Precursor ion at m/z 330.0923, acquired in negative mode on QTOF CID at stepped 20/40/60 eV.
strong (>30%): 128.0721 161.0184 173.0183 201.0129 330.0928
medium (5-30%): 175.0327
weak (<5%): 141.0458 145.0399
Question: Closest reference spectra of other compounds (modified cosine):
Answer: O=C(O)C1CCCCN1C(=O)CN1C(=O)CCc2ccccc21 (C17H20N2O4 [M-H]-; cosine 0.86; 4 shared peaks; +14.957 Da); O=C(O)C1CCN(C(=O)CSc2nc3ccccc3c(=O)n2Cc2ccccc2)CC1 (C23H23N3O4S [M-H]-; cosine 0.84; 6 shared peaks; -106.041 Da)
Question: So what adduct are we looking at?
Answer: [M-H]-
Question: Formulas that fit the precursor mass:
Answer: C9H23ClN5O2PS (-0.9 ppm), C16H17N3O3S (+1.6 ppm), C9H11F6N7 (+4.7 ppm), C11H17F4N3O2S (+5.5 ppm); 65 CHNOPSFCl formulas within 10 ppm
Question: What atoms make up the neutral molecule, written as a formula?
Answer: C16H17N3O3S
Question: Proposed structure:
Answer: O=C(O)C1CCN(C(=O)CSc2ncnc3ccccc23)CC1
